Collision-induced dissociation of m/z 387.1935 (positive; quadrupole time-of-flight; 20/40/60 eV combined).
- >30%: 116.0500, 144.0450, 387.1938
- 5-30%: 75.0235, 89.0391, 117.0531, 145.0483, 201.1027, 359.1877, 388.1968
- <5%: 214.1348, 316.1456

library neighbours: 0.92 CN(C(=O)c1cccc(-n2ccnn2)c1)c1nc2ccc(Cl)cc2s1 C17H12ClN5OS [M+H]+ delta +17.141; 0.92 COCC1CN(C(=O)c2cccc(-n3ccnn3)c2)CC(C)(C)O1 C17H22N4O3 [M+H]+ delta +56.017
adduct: [M+H]+
candidate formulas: C11H27FN8O4S (+0.6 ppm), C22H22N6O (+1.8 ppm), C11H28ClFN10S (-7.6 ppm); 82 CHNOPSFCl formulas within 10 ppm
formula: C22H22N6O
rdbe: 15
groups: amide, tertiary amine, nitrile, benzene ring
smiles: N#Cc1ccc(CN2CCCN(C(=O)c3cccc(-n4ccnn4)c3)CC2)cc1
